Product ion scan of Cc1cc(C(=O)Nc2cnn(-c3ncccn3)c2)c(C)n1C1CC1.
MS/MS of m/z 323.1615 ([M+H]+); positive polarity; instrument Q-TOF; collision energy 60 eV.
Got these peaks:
77.0390:0.51 C6H5+
79.0294:0.16 C4H3N2+
79.0546:0.08 C6H7+
91.0546:0.48 C7H7+
92.0497:0.17 C6H6N+
93.0576:0.40 C6H7N+
93.0703:0.10
94.0654:0.37 C6H8N+
95.0731:0.09 C6H9N+
106.0403:0.16
106.0654:0.12 C7H8N+
118.0658:0.17 C8H8N+
119.0733:0.20 C8H9N+
120.0450:0.70 C7H6NO+
120.0810:0.07 C8H10N+
121.0526:0.78
122.0600:0.36 C7H8NO+
132.0809:0.07 C9H10N+
134.0968:0.24 C9H12N+
162.0919:1.00 C10H12NO+
